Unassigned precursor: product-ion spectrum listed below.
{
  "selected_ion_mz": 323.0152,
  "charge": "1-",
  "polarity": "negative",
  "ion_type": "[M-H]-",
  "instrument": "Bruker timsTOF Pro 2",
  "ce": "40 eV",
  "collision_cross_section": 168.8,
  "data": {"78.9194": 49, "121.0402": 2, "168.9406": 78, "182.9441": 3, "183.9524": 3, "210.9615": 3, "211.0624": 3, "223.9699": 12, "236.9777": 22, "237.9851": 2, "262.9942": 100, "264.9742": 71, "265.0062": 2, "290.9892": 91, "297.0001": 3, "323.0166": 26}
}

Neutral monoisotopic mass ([M-H]-): 323.0152 + 1.0073 = 324.0225 Da
The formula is C12H13BrN4O2 (+0.9 ppm, RDBE 8).
My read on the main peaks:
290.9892 C11H8BrN4O-, loss of methanol (CH4O)
264.9742 C9H6BrN4O-, loss of C3H6O
262.9942 C10H8BrN4-, loss of C2H4O2
236.9777 C8H6BrN4-, loss of C4H6O2
211.0624 C11H7N4O-, loss of CH5BrO
78.9194 Br-, loss of C12H12N4O2; bromide
Substructures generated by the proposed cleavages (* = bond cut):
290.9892 *C(=O)C1CCn2c(nnc2-c2cc(Br)c[nH]2)C1
262.9942 *C1CCn2c(nnc2-c2cc(Br)c[nH]2)C1
211.0624 *C(=O)C1CCn2c(nnc2-c2cc(*)c[nH]2)C1
Thus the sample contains methyl 3-(4-bromo-1H-pyrrol-2-yl)-5H,6H,7H,8H-[1,2,4]triazolo[4,3-a]pyridine-7-carboxylate (C12H13BrN4O2), drawn as C1c2nnc(-c3cc(Br)c[nH]3)n2CCC1C(=O)OC.
